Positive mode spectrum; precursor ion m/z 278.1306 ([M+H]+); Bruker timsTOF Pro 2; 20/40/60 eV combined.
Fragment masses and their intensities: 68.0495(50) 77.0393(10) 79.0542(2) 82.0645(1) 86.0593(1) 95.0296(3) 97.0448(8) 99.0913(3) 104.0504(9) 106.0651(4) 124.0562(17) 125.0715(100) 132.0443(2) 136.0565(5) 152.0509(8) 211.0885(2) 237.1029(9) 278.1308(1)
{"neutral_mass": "277.1227", "precursor_ion": "C14H17FN3O2+", "fragments": "237.1029 C12H14FN2O2+; 152.0509 C8H7FNO+; 136.0565 C8H7FN+; 125.0715 C6H9N2O+; 124.0562 C7H7FN+; 106.0651 C7H8N+; 97.0448 C6H6F+; 68.0495 C4H6N+", "formula": "C14H16FN3O2", "rdbe": "8", "smiles": "Cc1cccc(NC(=O)C(=O)N(C)C(C)CC#N)c1F", "name": "N-(1-cyanopropan-2-yl)-N'-(2-fluoro-3-methylphenyl)-N-methylethanediamide"}
